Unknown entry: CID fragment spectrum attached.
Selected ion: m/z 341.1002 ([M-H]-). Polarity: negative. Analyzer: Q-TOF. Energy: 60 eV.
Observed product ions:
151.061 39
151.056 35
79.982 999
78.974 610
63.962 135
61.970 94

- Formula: C15H22N2O3S2
- Does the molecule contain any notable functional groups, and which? amide, sulfonamide, piperidine, thiophene
- Write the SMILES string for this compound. C1CC(S(N)(=O)=O)CCN1C(=O)c1csc2c1CCC(C)C2
